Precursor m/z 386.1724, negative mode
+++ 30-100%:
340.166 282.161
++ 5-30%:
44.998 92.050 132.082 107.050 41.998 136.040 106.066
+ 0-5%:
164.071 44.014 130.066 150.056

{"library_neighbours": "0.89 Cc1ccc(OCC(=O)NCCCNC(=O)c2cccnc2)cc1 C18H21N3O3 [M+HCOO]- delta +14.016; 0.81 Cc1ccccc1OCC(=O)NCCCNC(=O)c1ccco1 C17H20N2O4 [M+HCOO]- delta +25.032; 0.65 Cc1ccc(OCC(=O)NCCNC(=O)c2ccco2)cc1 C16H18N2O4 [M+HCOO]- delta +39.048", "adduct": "[M+HCOO]-", "neutral_mass": "341.1739", "formula": "C19H23N3O3", "fragments": "340.166 C19H22N3O3-, 282.161 C17H20N3O-, 164.071 C9H10NO2-, 132.082 C9H10N-, 107.050 C7H7O-, 106.066 C7H8N-, 92.050 C6H6N-, 41.998 CNO-", "name": "6-Methyl-N-[3-(2-m-tolyloxy-acetylamino)-propyl]-nicotinamide", "smiles": "Cc1cccc(OCC(=O)NCCCNC(=O)c2ccc(C)nc2)c1", "instrument": "Orbitrap ID-X, MSn scans merged into one pseudo-MS2", "collision_energy": "stepped or merged NCE 15/20/40/60"}
